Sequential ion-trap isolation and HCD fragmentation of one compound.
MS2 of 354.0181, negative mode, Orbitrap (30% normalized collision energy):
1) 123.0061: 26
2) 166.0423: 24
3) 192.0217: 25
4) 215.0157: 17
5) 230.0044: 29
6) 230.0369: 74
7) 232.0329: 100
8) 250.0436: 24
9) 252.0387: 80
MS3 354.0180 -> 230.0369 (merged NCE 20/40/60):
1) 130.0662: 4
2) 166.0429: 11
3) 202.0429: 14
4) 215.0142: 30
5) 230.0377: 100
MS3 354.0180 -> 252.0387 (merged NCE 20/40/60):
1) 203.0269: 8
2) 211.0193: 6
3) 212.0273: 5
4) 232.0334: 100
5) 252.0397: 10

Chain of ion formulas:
C13H12ClF3NO3S- -(FH3O3S)-> C13H9ClF2N-
Adduct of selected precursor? [M-H]-. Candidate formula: C13H13ClF3NO3S. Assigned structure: C(CC(=O)N(C)C1CS(=O)(=O)c2ccc(Cl)cc21)C(F)(F)F.
